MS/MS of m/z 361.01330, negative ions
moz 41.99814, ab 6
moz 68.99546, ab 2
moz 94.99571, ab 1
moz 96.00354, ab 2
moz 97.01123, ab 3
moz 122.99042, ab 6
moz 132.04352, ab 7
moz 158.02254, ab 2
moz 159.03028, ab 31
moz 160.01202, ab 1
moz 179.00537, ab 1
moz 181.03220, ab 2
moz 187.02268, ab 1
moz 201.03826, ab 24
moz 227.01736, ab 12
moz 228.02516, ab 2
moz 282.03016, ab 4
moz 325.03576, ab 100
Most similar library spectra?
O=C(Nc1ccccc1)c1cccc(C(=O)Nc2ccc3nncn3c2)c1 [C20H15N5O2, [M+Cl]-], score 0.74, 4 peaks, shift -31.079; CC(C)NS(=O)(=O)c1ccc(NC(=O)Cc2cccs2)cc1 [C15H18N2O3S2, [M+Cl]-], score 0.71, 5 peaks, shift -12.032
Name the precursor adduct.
[M+Cl]-
Neutral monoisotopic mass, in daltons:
326.0449
Which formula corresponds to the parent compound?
C13H9F3N4OS
What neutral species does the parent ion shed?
ClH (hydrogen chloride) to 325.03576
Are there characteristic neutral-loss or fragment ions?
41.99814 = cyanate
Write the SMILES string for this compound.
O=C(Cc1cccs1)Nc1cnc2cc(C(F)(F)F)nn2c1
Which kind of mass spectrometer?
Orbitrap ID-X, MSn scans merged into one pseudo-MS2
Energy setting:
merged NCE 15/20/40/60
